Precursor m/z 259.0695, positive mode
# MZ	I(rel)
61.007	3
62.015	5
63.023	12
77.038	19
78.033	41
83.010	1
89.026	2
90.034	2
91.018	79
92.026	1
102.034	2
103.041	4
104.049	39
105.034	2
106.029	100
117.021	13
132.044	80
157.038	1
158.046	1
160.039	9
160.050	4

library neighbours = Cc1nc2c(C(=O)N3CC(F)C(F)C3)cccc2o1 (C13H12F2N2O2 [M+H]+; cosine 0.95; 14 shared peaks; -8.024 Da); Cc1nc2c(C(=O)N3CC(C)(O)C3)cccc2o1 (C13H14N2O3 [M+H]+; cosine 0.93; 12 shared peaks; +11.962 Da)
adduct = [M+H]+
neutral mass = 258.0616
formula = C11H9F3N2O2
fragments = 160.039 C9H6NO2+, 132.044 C8H6NO+, 117.021 C7H3NO+, 104.049 C7H6N+, 103.041 C7H5N+, 77.038 C6H5+
name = 2-methyl-N-(2,2,2-trifluoroethyl)-1,3-benzoxazole-4-carboxamide
smiles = Cc1nc2c(C(=O)NCC(F)(F)F)cccc2o1
instrument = Bruker timsTOF Pro 2
collision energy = 60 eV
ccs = 150.5
